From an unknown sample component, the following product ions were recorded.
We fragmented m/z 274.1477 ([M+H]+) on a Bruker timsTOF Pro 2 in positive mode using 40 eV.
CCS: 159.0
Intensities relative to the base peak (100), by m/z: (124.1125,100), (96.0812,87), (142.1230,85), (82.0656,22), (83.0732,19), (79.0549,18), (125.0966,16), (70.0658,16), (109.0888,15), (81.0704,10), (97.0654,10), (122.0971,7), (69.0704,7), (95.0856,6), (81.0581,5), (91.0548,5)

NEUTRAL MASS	273.1399
PRECURSOR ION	C13H24NO3S+
FORMULA	C13H23NO3S
GROUPS	sulfonamide, pyrrolidine
SMILES	O=S(=O)(CC1CCC1)N1CCCC1C1CCCO1
